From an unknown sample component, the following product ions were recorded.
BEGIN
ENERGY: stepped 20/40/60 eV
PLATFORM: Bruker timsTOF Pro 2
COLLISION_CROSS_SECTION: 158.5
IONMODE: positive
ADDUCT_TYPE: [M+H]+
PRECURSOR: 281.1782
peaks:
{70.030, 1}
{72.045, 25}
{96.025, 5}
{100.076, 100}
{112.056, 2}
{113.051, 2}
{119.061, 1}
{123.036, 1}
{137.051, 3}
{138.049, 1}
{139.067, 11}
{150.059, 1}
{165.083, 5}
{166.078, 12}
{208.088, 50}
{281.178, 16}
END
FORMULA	C14H21FN4O
GROUPS	aniline nitrogen, urea, pyridine, piperazine, aryl fluoride
SMILES	CCN(CC)C(=O)N1CCN(c2ncccc2F)CC1
